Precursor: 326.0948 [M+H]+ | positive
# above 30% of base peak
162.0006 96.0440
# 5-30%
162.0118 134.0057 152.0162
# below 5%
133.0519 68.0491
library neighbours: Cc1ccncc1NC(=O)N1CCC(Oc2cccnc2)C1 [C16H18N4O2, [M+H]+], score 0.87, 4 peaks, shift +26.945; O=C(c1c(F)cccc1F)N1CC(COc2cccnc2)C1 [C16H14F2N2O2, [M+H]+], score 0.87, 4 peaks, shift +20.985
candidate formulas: C14H19ClF3NS (-1.1 ppm), C17H15N3O2S (-3.0 ppm), C14H17Cl2N5 (+4.4 ppm), C15H14F3N3S (+4.5 ppm), C12H18F2NO5P (-4.7 ppm); 34 CHNOPSFCl formulas within 5 ppm
formula: C17H15N3O2S
precursor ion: C17H16N3O2S+
fragments: 162.0006 C8H4NOS+; 134.0057 C7H4NS+; 96.0440 C5H6NO+
groups: amide, benzene ring, pyridine, thiazole
smiles: O=C(c1ccc2ncsc2c1)N1CC(COc2cccnc2)C1
instrument: Orbitrap ID-X
collision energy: NCE 60%
